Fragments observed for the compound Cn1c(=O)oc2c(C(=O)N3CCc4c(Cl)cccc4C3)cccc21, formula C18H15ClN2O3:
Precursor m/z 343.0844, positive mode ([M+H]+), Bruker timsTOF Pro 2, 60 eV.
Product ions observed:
Ion m/z    I(rel)
65.040     6
92.050     21
93.034     8
115.055    4
116.063    5
120.045    100
148.040    16
161.012    3
176.035    36
CCS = 179.8
